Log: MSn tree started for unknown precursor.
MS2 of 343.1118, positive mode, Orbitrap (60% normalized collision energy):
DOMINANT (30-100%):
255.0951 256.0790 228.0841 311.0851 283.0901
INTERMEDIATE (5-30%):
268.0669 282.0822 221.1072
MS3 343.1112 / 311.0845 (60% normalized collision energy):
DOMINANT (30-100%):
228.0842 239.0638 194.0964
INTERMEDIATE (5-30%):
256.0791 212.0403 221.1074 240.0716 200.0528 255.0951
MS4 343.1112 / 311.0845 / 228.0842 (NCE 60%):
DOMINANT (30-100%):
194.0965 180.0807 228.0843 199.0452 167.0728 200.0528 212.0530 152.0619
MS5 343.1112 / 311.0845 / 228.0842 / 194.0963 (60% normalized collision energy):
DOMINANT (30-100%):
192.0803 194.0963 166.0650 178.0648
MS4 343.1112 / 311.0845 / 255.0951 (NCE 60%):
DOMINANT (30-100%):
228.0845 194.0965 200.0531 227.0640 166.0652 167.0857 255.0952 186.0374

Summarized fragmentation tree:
C18H19N2O3S+, minus CH4O gives C17H15N2O2S+, minus C2O2 gives C15H15N2S+
How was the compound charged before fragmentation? [M+H]+
Provide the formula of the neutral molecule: C18H18N2O3S
Proposed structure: c12nc3c(c(-c4ccc(C)o4)c1c(N)c(C(=O)OC)s2)CCCC3
